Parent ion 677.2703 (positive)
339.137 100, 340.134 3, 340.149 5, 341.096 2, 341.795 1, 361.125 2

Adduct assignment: [2M+H]+
Neutral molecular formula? C16H22N2O4S
Precursor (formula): C32H45N4O8S2+
Major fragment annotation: 339.137 C16H23N2O4S+
Instrument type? Bruker timsTOF Pro 2
Energy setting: 20 eV
